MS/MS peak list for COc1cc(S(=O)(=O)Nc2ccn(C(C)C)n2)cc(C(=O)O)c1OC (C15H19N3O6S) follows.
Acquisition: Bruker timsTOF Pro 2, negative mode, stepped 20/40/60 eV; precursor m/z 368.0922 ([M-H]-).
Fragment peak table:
107.0502	7
124.0882	4
171.0122	36
187.0750	7
251.0368	5
252.0444	13
264.0444	5
294.0919	100
Collision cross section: 189.6
